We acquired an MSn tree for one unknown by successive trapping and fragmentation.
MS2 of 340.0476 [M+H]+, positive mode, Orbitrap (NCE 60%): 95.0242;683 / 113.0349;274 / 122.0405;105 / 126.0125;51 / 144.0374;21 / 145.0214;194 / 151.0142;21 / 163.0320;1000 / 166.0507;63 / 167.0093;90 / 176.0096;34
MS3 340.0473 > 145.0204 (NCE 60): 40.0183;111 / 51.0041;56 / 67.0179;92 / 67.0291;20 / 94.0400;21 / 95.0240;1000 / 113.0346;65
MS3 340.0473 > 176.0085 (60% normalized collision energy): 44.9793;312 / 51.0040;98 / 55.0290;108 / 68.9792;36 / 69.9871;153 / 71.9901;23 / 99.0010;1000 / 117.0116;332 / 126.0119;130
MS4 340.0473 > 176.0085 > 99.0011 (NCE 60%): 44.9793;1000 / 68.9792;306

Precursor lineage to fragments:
C13H9F3N5OS+ -(C8H6FN3S)-> C5H3F2N2O+
FORMULA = C13H8F3N5OS
SMILES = O=C(Nc1nc(-c2ccc(F)cc2)ns1)c1ccn(C(F)F)n1
